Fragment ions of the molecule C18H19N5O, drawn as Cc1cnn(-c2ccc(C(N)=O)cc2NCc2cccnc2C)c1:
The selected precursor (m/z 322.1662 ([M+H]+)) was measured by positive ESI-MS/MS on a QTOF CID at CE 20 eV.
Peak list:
strong (>30%): 106.0655 322.1666 305.1397
medium (5-30%): 217.1087 200.0821
weak (<5%): 216.1011 279.1600
CCS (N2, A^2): 178.2
